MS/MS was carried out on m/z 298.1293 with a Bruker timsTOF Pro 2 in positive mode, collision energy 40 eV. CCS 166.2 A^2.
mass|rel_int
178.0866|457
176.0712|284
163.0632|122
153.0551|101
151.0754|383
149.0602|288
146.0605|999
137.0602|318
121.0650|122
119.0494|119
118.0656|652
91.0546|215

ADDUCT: [M+H]+
FORMULA: C14H19NO6
DIAGNOSTIC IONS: 91.0546 = benzyl/tropylium
SMILES: N(C(=O)COCC)C(Cc1ccc(O)c(OC)c1)C(=O)O
